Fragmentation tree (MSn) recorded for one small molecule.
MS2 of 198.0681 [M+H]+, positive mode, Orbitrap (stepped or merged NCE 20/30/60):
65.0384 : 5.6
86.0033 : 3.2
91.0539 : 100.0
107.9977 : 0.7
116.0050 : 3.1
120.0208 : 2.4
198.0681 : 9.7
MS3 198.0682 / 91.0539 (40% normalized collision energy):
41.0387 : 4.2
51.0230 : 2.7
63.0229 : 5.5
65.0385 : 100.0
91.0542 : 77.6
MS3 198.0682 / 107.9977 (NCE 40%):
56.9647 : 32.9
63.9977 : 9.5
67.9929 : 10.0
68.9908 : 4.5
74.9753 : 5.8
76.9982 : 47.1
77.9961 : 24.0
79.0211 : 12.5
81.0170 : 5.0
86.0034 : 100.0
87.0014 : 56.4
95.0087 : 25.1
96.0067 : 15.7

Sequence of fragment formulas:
C10H13ClNO+, minus C3H6ClNO gives C7H7+
Chemical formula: C10H12ClNO. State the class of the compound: Benzenoids > Benzene and substituted derivatives. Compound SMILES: O=C(CCCl)NCc1ccccc1. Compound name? Beclamide.
